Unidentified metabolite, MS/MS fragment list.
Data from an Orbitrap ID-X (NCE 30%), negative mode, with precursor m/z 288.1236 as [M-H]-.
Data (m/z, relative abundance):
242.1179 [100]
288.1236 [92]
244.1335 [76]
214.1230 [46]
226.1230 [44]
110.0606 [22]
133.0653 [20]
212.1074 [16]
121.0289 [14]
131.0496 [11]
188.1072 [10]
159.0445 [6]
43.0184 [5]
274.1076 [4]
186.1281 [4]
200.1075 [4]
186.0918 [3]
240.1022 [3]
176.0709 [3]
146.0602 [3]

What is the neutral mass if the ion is [M-H]-? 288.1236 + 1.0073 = 289.1309 Da.
Accurate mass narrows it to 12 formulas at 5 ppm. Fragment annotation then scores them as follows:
C16H19NO4 -1.8 ppm, 100%
C7H21FN5O4P -2.2 ppm, 91%
C8H21ClFN5O3 -2.8 ppm, 83%
C9H19N7O2S -4.2 ppm, 66%
The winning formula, C16H19NO4, shows a -1.8 ppm deviation and RDBE 8.
Main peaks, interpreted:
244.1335 C15H18NO2-, loss of carbon dioxide (CO2)
242.1179 C15H16NO2-, loss of formic acid (or H2O + CO) (CH2O2)
226.1230 C15H16NO-, loss of CH2O3
214.1230 C14H16NO-, loss of C2H2O3
212.1074 C14H14NO-, loss of C2H4O3
133.0653 C9H9O-, loss of C7H9NO3
110.0606 C6H8NO-, loss of C10H10O3
Fragmentation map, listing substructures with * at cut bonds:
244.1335 *C1CCCCN1C(=O)c1cccc2c1COCC2
242.1179 *C1CCCCN1C(=O)c1cccc2c1COCC2
133.0653 *c1cccc2c1COCC2
Structure: O=C(O)C1CCCCN1C(=O)c1cccc2c1COCC2 (C16H19NO4).
